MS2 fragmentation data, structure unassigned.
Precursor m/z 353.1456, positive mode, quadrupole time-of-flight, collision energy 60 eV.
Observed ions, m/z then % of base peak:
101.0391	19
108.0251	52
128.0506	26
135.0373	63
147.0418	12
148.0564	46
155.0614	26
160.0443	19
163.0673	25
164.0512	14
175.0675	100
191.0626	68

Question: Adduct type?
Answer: [M+H]+
Question: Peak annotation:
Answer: 175.0675 C10H8FN2+, 163.0673 C9H8FN2+, 160.0443 C6H10NO2S+
Question: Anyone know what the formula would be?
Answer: C16H21FN4O2S
Question: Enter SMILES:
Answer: CNCC1CCCN1S(=O)(=O)c1ccc(-n2cc(C)cn2)c(F)c1
